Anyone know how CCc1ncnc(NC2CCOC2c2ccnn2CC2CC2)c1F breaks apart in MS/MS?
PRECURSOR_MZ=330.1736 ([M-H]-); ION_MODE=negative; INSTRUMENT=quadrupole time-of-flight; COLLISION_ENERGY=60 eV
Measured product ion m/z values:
158.073:31 146.073:48 144.057:22 140.063:999 138.046:37 131.062:26 125.040:729 120.056:78 118.041:104 112.031:27 105.046:30 105.033:193 94.066:530 93.046:36 78.036:24 67.030:152
Ion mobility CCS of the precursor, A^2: 178.2
